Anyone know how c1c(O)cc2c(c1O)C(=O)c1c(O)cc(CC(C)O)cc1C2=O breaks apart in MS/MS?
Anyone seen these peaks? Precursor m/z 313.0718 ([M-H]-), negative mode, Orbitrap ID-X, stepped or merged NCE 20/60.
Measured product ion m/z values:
	195.0447:0.03 [C13H7O2-]
	224.0474:0.07 [C14H8O3-]
	225.0552:0.03 [C14H9O3-]
	240.0422:0.17 [C14H8O4-]
	268.0369:0.58 [C15H8O5-]
	269.0447:0.05 [C15H9O5-]
	295.0601:0.02 [C17H11O5-]
	313.0701:1.00 [C17H13O6-]
